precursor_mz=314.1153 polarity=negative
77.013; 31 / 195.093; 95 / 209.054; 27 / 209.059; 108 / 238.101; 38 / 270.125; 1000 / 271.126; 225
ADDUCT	[M-H]-
FORMULA	C16H17N3O4
PRECURSOR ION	C16H16N3O4-
NEUTRAL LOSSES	CO2 (carbon dioxide) to 270.125
GROUPS	carboxylic acid; amide; methoxy; benzene ring
SMILES	CCC(NC(=O)c1ccc(OC)nn1)(C(=O)O)c1ccccc1
INSTRUMENT	Bruker timsTOF Pro 2
COLLISION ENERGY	20/40/60 eV combined
CCS	270.4
